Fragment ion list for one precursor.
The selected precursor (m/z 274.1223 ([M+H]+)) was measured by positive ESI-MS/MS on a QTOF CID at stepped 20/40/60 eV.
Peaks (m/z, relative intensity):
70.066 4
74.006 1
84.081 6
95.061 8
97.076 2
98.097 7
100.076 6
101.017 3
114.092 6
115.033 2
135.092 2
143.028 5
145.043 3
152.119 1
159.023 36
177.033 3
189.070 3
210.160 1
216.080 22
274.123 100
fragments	216.080 C8H14N3O2S+, 159.023 C5H7N2O2S+, 95.061 C5H7N2+
formula	C11H19N3O3S
rdbe	4
groups	sulfonamide; morpholine; imidazole
smiles	Cn1cc(S(=O)(=O)N2CC(C)OCC2C)nc1C
name	4-[(1,2-dimethyl-1H-imidazol-4-yl)sulfonyl]-2,5-dimethylmorpholine
